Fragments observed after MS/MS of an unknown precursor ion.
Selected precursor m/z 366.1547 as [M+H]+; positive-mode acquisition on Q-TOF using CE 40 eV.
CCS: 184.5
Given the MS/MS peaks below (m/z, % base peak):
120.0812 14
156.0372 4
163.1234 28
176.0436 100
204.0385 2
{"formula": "C17H18F3N5O", "groups": "amide, aniline nitrogen, benzene ring, piperazine, pyrimidine, trifluoromethyl", "smiles": "c1cccc(N2CCN(C(=O)CNc3nccc(C(F)(F)F)n3)CC2)c1"}
